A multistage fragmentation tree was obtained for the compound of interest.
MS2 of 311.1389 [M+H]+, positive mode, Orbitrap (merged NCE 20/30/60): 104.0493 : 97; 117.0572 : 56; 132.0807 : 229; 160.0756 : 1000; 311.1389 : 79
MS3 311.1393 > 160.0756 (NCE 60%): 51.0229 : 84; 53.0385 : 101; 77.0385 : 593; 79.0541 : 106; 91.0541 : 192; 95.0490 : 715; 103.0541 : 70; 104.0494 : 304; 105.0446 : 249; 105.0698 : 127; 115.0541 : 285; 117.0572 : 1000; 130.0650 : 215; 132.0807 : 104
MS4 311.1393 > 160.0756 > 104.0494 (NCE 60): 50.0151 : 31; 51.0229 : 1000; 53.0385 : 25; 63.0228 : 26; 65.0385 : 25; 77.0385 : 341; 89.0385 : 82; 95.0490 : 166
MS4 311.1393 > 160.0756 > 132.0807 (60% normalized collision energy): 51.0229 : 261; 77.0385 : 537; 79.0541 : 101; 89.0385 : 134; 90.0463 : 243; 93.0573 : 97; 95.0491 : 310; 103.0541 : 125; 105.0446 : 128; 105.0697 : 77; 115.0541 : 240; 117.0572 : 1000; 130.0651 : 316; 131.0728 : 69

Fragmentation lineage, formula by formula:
C18H19N2O3+ -(C8H9NO2)-> C10H10NO+ -(C3H4O)-> C7H6N+
C18H19N2O3+ -(C8H9NO2)-> C10H10NO+ -(CO)-> C9H10N+
Which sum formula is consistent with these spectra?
C18H18N2O3
Structure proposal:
c1ccccc1OCC(=O)NC1CC(=O)N(c2ccccc2)C1
